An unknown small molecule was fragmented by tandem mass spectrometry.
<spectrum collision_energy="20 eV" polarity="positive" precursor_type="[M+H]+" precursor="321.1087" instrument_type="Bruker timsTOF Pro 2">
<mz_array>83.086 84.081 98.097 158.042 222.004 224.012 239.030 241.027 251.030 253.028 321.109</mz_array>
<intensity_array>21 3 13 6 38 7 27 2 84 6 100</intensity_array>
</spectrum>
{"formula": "C13H18F2N2O3S", "smiles": "CC1CCCCN1S(=O)(=O)c1cccnc1OCC(F)F"}
